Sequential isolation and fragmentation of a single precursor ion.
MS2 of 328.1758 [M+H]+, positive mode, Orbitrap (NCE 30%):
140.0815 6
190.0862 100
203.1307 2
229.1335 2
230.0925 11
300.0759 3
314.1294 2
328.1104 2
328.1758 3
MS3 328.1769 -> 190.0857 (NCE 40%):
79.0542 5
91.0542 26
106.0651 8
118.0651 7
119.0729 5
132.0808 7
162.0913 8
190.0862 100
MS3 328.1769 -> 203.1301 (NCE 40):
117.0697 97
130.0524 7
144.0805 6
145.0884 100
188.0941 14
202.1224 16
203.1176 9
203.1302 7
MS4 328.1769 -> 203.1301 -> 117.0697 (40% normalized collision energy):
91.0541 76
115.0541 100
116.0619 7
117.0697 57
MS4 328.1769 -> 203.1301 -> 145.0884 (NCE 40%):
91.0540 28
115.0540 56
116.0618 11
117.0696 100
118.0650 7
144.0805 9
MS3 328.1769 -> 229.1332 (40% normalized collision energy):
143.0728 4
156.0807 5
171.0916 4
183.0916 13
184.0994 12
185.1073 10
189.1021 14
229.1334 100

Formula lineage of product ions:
C17H22N5O2+ -(C6H10N4)-> C11H12NO2+
C17H22N5O2+ -(C3H5N3O)-> C14H17N2O+
Molecular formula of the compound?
C17H21N5O2
Canonical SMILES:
O=C(c1ccc(N2CCOCC2)cc1)N1CC(Cn2ccnn2)C1
